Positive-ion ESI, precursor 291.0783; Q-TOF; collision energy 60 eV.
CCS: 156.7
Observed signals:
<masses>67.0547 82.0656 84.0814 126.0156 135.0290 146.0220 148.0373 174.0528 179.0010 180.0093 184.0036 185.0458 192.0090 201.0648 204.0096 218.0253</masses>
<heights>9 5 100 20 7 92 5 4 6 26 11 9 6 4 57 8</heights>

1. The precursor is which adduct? [M+H]+
2. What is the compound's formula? C12H13F3N2OS
3. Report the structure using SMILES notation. O=C1NCCCCC1Sc1ccc(C(F)(F)F)cn1
